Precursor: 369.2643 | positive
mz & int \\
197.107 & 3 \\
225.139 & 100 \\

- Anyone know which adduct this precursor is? [M+H]+
- Give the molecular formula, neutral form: C22H32N4O
- Peak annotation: 225.139 C15H17N2+, 197.107 C13H13N2+
- Compound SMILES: OC(CNCc1cc2ccccc2nc1N1CCCCC1)CN1CCCC1
- MS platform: Orbitrap ID-X
- CE: NCE 30
